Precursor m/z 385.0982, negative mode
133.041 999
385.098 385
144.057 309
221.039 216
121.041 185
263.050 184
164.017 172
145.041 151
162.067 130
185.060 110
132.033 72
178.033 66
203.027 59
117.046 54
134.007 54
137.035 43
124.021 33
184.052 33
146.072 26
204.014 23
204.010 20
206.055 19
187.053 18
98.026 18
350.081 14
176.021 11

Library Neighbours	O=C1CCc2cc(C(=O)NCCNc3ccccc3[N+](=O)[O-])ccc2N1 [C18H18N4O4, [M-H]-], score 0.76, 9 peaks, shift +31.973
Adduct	[M-H]-
Neutral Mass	386.1049
Candidate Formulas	C18H18N4O4S (+1.6 ppm), C15H16F6N2O3 (-2.7 ppm), C14H18N4O9 (-4.9 ppm); 161 CHNOPSFCl formulas within 10 ppm
Formula	C18H18N4O4S
Fragments	221.039 C10H9N2O2S-, 164.017 C8H6NOS-, 162.067 C8H8N3O-, 145.041 C8H5N2O-, 144.057 C8H6N3-, 133.041 C7H5N2O-, 132.033 C7H4N2O-, 121.041 C6H5N2O-
Groups	amide; lactam; aniline nitrogen; nitro; thioether; benzene ring
Smiles	O=C(CN1C(=O)CSc2ccccc21)NCCNc1ccccc1[N+](=O)[O-]
Instrument	Bruker timsTOF Pro 2
Collision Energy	20 eV
Ccs	186.4
